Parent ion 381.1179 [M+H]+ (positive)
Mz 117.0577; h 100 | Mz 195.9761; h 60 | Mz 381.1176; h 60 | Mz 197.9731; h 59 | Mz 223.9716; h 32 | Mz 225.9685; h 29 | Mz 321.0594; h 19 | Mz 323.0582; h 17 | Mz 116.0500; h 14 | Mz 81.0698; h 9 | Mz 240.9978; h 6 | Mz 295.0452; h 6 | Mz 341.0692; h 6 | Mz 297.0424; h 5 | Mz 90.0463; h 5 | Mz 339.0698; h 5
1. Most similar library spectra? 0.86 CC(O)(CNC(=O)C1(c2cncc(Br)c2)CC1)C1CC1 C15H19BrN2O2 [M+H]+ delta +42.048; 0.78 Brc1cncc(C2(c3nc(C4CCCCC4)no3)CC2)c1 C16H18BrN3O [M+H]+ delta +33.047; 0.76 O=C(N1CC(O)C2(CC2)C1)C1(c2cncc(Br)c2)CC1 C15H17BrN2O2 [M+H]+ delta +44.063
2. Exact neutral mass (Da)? 380.1099
3. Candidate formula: C18H25BrN2O2
4. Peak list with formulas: 321.0594 C15H18BrN2O+; 295.0452 C13H16BrN2O+; 240.9978 C9H10BrN2O+; 223.9716 C9H7BrNO+; 195.9761 C8H7BrN+; 117.0577 C8H7N+; 116.0500 C8H6N+; 81.0698 C6H9+
5. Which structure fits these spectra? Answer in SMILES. c1(Br)cncc(C2(C(=O)NC3CC(OC(C)C)C3(C)C)CC2)c1
6. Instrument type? Bruker timsTOF Pro 2
7. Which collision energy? 20/40/60 eV combined
8. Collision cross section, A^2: 197.1
